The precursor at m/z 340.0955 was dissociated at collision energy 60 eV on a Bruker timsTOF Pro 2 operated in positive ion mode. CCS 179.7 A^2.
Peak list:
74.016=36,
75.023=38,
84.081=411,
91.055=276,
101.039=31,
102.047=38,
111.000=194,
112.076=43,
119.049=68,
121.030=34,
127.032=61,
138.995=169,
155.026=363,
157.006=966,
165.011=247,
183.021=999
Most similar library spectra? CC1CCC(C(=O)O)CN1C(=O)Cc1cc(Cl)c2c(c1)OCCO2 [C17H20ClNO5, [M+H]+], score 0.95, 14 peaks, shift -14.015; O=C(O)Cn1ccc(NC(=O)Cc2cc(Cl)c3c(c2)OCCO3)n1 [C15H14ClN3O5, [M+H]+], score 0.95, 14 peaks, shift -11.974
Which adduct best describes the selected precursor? [M+H]+
Theoretical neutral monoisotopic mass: 339.0874
Formulas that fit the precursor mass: C16H18ClNO5 (+2.6 ppm), C11H18ClF4NO4 (+6.4 ppm), C19H14FNO4 (-7.3 ppm); 83 CHNOPSFCl formulas within 10 ppm
Determine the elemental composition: C16H18ClNO5
Identify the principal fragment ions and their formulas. 183.021 C9H8ClO2+; 157.006 C7H6ClO2+; 155.026 C8H8ClO+; 91.055 C7H7+; 84.081 C5H10N+
Structure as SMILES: CC1(C(=O)O)CCN(C(=O)Cc2cc(Cl)c3c(c2)OCCO3)C1
